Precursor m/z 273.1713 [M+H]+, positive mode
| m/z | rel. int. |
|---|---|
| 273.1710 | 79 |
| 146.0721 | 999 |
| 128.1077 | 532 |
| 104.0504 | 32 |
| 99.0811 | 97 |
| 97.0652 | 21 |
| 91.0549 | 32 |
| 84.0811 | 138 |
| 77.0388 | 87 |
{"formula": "C15H20N4O", "fragments": "146.0721 C8H8N3+, 128.1077 C7H14NO+, 84.0811 C5H10N+", "diagnostic_ions": "77.0388 = phenyl", "groups": "secondary amine; benzene ring", "smiles": "CC(NCc1nncn1-c1ccccc1)C1CCCO1", "instrument": "Bruker timsTOF Pro 2", "collision_energy": "stepped 20/40/60 eV", "ccs": "162.4"}
